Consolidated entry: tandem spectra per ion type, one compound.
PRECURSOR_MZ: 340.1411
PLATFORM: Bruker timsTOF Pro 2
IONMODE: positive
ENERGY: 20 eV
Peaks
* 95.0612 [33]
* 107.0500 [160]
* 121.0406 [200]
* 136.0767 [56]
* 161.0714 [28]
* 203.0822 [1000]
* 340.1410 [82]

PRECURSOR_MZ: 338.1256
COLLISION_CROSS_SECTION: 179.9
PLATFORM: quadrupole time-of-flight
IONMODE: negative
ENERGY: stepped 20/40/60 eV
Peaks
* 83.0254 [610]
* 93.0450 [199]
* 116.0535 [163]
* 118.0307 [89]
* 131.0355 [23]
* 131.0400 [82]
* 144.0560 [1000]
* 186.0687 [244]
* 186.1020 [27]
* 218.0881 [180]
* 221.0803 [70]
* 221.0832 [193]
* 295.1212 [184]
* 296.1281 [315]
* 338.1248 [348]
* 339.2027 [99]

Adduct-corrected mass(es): 339.1338 from 340.1411 as [M+H]+; 339.1329 from 338.1256 as [M-H]-.
Q: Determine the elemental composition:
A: C17H17N5O3
Q: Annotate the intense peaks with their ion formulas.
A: from the [M+H]+ precursor, 203.0822 C11H11N2O2+; 136.0767 C8H10NO+; 121.0406 C6H5N2O+; 107.0500 C7H7O+; 95.0612 C5H7N2+
Q: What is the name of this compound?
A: 3-[(2-methoxyphenyl)(5-methyl-1,2,4-oxadiazol-3-yl)methyl]-1-(pyridin-3-yl)urea
Q: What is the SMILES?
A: COc1ccccc1C(NC(=O)Nc1cccnc1)c1noc(C)n1
